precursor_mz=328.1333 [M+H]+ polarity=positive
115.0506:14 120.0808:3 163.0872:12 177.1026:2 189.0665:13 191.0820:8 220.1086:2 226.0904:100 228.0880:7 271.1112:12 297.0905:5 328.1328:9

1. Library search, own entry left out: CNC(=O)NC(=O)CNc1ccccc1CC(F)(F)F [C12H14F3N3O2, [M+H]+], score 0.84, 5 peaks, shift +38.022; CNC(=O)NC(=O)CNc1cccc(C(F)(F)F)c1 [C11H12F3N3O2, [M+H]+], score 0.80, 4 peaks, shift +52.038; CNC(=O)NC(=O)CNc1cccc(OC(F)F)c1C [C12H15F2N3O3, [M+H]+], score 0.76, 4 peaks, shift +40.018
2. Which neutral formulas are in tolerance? C14H21N3O4S (+2.3 ppm), C19H18FNO3 (-3.2 ppm), C12H23FNO6P (+4.0 ppm), C14H21F4NOS (-6.0 ppm); 49 CHNOPSFCl formulas within 10 ppm
3. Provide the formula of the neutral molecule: C14H21N3O4S
4. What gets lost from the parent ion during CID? CH5N (methylamine) to 297.0905
5. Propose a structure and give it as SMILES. CNC(=O)NC(=O)CNc1cccc(CS(=O)(=O)C(C)C)c1
6. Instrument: Bruker timsTOF Pro 2
7. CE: 20 eV
8. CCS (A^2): 166.3
